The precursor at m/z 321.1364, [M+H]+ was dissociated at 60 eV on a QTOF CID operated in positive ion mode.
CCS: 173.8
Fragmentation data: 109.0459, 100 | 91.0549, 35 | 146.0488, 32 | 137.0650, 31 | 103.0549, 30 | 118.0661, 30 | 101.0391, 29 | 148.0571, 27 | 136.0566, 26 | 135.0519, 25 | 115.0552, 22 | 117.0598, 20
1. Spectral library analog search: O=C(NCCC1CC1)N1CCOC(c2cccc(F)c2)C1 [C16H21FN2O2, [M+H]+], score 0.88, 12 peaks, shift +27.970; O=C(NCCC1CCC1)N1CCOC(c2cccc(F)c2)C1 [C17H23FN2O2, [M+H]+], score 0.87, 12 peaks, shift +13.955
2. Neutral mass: 320.1285
3. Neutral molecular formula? C15H17FN4O3
4. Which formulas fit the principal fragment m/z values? 148.0571 C9H7FN+; 109.0459 C7H6F+; 101.0391 C8H5+
5. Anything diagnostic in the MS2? 109.0459 = fluorobenzyl
6. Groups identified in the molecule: urea, benzene ring, morpholine, aryl fluoride
7. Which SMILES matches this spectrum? Cc1nonc1CNC(=O)N1CCOC(c2ccccc2F)C1
